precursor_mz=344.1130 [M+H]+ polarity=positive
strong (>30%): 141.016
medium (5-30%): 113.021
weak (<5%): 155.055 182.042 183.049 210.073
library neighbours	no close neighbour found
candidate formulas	C10H19ClFN5O5 (-0.4 ppm), C16H19F2NO3S (+1.0 ppm), C14H19ClFN5S (+6.9 ppm); 72 CHNOPSFCl formulas within 10 ppm
formula	C16H19F2NO3S
precursor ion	C16H20F2NO3S+
fragments	182.042 C9H6F2NO+, 141.016 C7H3F2O+, 113.021 C6H3F2+
smiles	O=C(c1cc(F)cc(F)c1)N(C1CCCC1)C1CCS(=O)(=O)C1
name	N-cyclopentyl-N-(1,1-dioxo-1lambda6-thiolan-3-yl)-3,5-difluorobenzamide
instrument	Bruker timsTOF Pro 2
collision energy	40 eV
ccs	175.0
